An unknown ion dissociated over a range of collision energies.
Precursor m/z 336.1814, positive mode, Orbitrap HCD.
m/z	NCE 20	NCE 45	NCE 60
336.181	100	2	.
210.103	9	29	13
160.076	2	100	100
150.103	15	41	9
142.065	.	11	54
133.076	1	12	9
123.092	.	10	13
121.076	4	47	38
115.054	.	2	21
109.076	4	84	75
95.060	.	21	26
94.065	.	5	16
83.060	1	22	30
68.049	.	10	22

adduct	[M+H]+
fragments	210.103 C13H12N3+; 150.103 C8H12N3+; 142.065 C10H8N+; 133.076 C8H9N2+; 123.092 C7H11N2+; 121.076 C7H9N2+; 109.076 C6H9N2+; 95.060 C5H7N2+
formula	C19H21N5O
smiles	Cc1cc(C(=O)N2CC(N)C(c3cn(C)cn3)C2)nc2ccccc12
